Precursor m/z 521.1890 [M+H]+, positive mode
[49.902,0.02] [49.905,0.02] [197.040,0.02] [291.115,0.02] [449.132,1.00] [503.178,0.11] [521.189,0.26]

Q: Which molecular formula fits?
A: C26H27F3N2O6
Q: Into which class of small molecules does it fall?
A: N-alkylindoles
Q: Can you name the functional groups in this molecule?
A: amide, alcohol, benzene ring, indole, aryl fluoride
Q: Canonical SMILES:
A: CC(C)(CO)c1cc2cc(NC(=O)C3(c4ccc5c(c4)OC(F)(F)O5)CC3)c(F)cc2n1CC(O)CO
Q: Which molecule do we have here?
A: Tezacaftor
Q: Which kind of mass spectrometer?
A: Orbitrap ID-X
Q: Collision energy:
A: 20% (normalized)
